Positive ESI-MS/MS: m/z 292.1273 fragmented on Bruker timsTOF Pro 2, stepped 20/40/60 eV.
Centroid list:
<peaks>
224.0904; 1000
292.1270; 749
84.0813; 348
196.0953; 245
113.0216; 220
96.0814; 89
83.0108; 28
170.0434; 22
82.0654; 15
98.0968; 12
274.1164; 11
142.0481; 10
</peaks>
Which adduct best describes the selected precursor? [M+H]+
What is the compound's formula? C12H16F3N3O2
Present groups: amide, piperidine, pyrazole, trifluoromethyl
Inferred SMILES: O=C(COCC(F)(F)F)N1CCCC(n2cccn2)C1
